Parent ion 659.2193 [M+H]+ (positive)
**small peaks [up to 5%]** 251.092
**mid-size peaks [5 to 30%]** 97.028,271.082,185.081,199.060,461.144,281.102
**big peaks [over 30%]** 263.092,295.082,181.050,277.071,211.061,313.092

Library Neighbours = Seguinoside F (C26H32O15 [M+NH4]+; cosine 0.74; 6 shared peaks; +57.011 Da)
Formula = C29H38O17
Fragments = 313.092 C14H17O8+; 295.082 C14H15O7+; 277.071 C14H13O6+; 271.082 C12H15O7+; 263.092 C14H15O5+; 211.061 C10H11O5+; 181.050 C9H9O4+; 97.028 C5H5O2+
Rdbe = 11
Class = Tannins / Hydrolyzable tannins
Smiles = COc1cc(C(=O)OCC2(O)COC(OCC3OC(Oc4c(OC)cc(CO)cc4OC)C(O)C(O)C3O)C2O)cc(OC)c1O
Instrument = Orbitrap ID-X
Collision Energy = NCE 15
